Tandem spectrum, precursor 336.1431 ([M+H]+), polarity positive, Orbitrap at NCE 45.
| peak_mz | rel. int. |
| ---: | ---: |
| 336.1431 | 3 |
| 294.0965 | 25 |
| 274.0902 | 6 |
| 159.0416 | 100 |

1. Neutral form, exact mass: 335.1358
2. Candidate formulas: C16H16F3N5 (+0.1 ppm), C12H22ClN5O4 (-0.6 ppm), C8H23F2N7OS2 (-4.6 ppm); 23 CHNOPSFCl formulas within 5 ppm
3. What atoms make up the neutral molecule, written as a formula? C16H16F3N5
4. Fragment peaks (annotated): 294.0965 C13H11F3N5+, 274.0902 C13H10F2N5+, 159.0416 C8H6F3+
5. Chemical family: Imidazopyrimidines / Purines and purine derivatives
6. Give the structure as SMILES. CC(C)n1cnc2c(NCc3cccc(C(F)(F)F)c3)ncnc21
7. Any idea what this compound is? Longdaysin
